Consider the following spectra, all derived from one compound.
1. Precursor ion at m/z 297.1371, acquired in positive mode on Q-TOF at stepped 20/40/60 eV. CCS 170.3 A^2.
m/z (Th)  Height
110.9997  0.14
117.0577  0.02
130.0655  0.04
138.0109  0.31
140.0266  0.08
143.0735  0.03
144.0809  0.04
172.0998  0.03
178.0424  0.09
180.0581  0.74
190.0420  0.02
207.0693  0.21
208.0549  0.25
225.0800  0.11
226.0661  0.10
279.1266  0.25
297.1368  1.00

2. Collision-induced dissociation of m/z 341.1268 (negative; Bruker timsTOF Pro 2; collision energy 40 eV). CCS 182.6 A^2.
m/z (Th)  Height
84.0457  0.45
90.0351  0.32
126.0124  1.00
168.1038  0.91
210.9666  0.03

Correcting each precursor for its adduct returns 296.1298 from 297.1371 as [M+H]+, 296.1286 from 341.1268 as [M+HCOO]-.
formula: C15H21ClN2O2
fragments: from the [M+H]+ precursor, 279.1266 C15H20ClN2O+; 208.0549 C11H11ClNO+; 207.0693 C11H12ClN2+; 180.0581 C10H11ClN+; 138.0109 C7H5ClN+
name: 1-(2-chlorophenyl)-N-(1-hydroxy-2-methylpropan-2-yl)pyrrolidine-3-carboxamide
smiles: CC(C)(CO)NC(=O)C1CCN(c2ccccc2Cl)C1
